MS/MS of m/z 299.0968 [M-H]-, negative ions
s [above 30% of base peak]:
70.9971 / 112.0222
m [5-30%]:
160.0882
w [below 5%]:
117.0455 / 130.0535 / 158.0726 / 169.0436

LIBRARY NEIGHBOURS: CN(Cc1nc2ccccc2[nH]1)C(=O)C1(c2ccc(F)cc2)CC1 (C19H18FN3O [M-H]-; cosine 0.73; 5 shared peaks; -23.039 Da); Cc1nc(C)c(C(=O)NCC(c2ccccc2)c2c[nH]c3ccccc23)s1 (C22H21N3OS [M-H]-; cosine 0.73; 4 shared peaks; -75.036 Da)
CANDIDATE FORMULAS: C15H16N4OS (-1.4 ppm), C17H17ClN2O (+3.8 ppm), C8H13FN10S (+3.8 ppm), C14H21ClN2OS (-7.4 ppm); 40 CHNOPSFCl formulas within 10 ppm
FORMULA: C15H16N4OS
PRECURSOR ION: C15H15N4OS-
FRAGMENTS: 160.0882 C9H10N3-; 117.0455 C7H5N2-; 112.0222 C5H6NS-
GROUPS: amide, benzene ring, imidazole, thiazole
SMILES: Cc1nc(C)c(C(=O)N(C)Cc2nc3ccccc3[nH]2)s1
INSTRUMENT: Bruker timsTOF Pro 2
COLLISION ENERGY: 40 eV
CCS: 173.4
